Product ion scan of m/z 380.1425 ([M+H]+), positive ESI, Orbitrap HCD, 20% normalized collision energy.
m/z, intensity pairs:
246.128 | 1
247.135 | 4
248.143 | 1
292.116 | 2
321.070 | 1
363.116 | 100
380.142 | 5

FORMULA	C21H21N3O2S
FRAGMENTS	363.116 C21H19N2O2S+
NEUTRAL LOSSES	H3N (ammonia) to 363.116
SMILES	NC1CCCN(c2c(C=C3SC(=O)NC3=O)cccc2-c2ccccc2)C1
